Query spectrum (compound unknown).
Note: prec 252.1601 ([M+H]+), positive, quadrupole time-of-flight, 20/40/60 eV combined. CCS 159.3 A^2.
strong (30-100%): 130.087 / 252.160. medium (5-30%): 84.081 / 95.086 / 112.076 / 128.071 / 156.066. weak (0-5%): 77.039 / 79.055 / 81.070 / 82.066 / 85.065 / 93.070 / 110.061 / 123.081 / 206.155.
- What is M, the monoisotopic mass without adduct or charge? 251.1521
- Annotated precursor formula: C14H22NO3+
- Which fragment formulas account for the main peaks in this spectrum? 156.066 C7H10NO3+, 130.087 C6H12NO2+, 128.071 C6H10NO2+, 95.086 C7H11+, 84.081 C5H10N+
- What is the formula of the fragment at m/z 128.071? C6H10NO2+
- The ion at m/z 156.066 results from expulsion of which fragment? C7H12
- Predicted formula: C14H21NO3
- Total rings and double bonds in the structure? 5
- Please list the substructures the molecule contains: carboxylic acid, amide, pyrrolidine
- Proposed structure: N1(C(=O)CC2=CCCCC2)CCC(C)(C(=O)O)C1
